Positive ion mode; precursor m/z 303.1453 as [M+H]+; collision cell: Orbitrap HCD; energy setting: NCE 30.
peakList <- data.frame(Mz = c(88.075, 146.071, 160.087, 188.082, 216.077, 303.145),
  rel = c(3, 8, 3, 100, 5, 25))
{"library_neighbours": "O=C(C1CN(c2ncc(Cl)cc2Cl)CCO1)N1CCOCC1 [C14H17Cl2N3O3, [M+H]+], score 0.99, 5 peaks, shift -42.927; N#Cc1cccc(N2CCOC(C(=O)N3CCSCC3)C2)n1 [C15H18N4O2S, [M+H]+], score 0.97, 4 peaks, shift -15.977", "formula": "C15H18N4O3", "fragments": "216.077 C11H10N3O2+, 188.082 C10H10N3O+, 160.087 C9H10N3+, 146.071 C8H8N3+, 88.075 C4H10NO+", "smiles": "N#Cc1ccnc(N2CCOC(C(=O)N3CCOCC3)C2)c1"}
